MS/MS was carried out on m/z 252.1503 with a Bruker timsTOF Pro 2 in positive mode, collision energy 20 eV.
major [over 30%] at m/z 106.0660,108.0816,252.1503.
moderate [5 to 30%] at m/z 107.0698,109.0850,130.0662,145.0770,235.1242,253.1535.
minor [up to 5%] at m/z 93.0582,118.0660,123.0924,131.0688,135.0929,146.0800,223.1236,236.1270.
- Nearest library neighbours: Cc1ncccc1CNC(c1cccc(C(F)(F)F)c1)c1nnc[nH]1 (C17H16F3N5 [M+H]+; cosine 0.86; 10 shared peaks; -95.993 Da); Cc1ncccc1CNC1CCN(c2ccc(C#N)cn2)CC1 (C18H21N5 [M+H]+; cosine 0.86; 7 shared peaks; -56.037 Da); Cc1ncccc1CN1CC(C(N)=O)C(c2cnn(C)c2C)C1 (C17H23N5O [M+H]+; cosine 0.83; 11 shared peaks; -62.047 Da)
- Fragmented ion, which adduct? [M+H]+
- Formula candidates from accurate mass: C16H17N3 (+3.1 ppm), C15H22ClN (-4.2 ppm), C12H23ClFNO (-8.7 ppm); 8 CHNOPSFCl formulas within 10 ppm
- Elemental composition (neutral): C16H17N3
- What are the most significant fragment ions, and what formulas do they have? 130.0662 C9H8N+; 108.0816 C7H10N+; 106.0660 C7H8N+
- Number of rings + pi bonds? 10
- Inferred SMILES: Cc1ncccc1CNCc1cc2ccccc2[nH]1
